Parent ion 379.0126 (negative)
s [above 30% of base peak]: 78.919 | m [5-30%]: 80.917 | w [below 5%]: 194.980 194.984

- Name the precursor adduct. [M-H]-
- What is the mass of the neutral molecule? 380.0194
- Molecular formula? C16H17BrN2O2S
- Write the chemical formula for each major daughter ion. 78.919 Br-
- Which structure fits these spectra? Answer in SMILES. Cc1ncc(CN2CC(C(=O)O)C(c3ccc(Br)cc3)C2)s1
- MS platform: Bruker timsTOF Pro 2
- Which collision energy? 40 eV
- Collision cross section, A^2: 188.8
